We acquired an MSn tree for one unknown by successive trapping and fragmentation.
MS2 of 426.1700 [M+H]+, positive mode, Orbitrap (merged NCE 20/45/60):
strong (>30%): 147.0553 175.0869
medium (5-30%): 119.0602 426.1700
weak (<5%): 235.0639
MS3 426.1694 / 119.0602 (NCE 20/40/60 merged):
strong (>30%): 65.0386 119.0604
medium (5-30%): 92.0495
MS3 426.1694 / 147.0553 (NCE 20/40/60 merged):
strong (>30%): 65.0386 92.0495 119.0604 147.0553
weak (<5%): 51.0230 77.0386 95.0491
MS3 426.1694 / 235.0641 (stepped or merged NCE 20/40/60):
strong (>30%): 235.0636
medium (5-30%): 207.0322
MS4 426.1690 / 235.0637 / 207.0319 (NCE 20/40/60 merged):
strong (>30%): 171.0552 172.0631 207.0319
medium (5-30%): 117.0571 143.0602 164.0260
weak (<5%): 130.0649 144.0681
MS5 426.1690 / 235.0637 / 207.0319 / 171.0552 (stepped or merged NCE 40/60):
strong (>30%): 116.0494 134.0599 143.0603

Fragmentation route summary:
C22H25ClN5O2+, minus C15H18ClN3O2 gives C7H7N2+
C22H25ClN5O2+, minus C14H18ClN3O gives C8H7N2O+
C22H25ClN5O2+, minus C10H13N3O gives C12H12ClN2O+, minus C2H4 gives C10H8ClN2O+, minus ClH gives C10H7N2O+
So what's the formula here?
C22H24ClN5O2
Which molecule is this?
domperidone
Candidate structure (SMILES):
O=c1[nH]c2ccccc2n1CCCN1CCC(n2c(=O)[nH]c3cc(Cl)ccc32)CC1
